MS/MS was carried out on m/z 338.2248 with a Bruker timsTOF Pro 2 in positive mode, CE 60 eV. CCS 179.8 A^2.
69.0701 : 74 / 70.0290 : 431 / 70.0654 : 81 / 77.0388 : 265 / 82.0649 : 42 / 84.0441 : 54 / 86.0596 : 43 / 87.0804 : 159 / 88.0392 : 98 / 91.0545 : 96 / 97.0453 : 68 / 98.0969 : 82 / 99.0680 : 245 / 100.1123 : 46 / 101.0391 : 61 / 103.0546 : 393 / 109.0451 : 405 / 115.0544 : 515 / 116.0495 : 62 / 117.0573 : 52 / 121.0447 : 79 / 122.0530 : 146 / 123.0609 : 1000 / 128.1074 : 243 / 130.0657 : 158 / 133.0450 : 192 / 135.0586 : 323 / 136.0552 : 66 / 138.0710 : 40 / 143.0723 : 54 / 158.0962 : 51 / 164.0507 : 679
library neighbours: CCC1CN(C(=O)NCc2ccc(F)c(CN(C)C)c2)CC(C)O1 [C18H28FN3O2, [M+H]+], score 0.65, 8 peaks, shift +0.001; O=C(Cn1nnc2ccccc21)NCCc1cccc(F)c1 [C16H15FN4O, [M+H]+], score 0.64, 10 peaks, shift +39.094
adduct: [M+H]+
formula: C18H28FN3O2
precursor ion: C18H29FN3O2+
rdbe: 6
smiles: CCC1(C)CN(C(=O)NCc2ccc(F)c(CN(C)C)c2)CCO1
name: N-({3-[(dimethylamino)methyl]-4-fluorophenyl}methyl)-2-ethyl-2-methylmorpholine-4-carboxamide
